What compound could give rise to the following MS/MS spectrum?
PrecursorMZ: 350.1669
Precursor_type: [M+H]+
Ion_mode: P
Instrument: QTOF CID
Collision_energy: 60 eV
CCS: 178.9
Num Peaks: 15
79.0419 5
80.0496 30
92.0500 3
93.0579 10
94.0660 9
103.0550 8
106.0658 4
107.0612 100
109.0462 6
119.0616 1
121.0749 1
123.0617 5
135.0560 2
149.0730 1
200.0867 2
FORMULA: C21H20FN3O
SMILES: c1cc(CN(Cc2cccnc2)C(=O)CCc2ccccc2F)ccn1
